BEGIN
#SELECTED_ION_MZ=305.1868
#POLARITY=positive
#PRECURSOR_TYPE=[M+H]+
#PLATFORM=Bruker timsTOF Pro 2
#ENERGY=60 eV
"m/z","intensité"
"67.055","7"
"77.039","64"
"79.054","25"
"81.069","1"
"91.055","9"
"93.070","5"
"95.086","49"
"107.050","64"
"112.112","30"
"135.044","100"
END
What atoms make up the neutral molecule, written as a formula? C17H24N2O3. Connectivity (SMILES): Cc1ccc(O)c(C(=O)NC(CC(N)=O)C2CCCCC2)c1.
